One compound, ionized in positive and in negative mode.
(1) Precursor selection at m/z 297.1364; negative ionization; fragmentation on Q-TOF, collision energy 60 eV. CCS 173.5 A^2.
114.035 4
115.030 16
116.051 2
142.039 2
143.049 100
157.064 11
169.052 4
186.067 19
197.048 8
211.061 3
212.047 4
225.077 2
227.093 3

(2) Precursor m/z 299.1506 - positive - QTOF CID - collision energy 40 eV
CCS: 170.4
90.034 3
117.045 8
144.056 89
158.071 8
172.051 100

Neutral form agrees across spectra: 298.1437 from 297.1364 as [M-H]-; 298.1433 from 299.1506 as [M+H]+.
formula	C16H18N4O2
fragments	from the [M+H]+ precursor, 172.051 C9H6N3O+; 144.056 C8H6N3+
smiles	O=C(c1cccc(-c2ncn[nH]2)c1)N1CCOC2(CCC2)C1
